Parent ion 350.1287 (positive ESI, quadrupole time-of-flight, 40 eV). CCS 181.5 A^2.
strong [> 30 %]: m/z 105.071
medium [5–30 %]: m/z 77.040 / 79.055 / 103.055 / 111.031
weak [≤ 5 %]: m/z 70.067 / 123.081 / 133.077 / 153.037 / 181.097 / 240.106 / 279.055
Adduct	[M+H]+
Neutral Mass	349.1209
Formula	C15H19N5O3S
Precursor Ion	C15H20N5O3S+
Fragments	153.037 C8H9OS+; 111.031 C3H3N4O+; 105.071 C8H9+; 103.055 C8H7+; 79.055 C6H7+; 77.040 C6H5+; 70.067 C4H8N+
Diagnostic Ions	77.040 = phenyl, 70.067 = pyrrolinium (proline/pyrrolidine immonium)
Smiles	CCc1cccc(S(=O)(=O)Nc2[nH]nnc2C(=O)N2CCCC2)c1
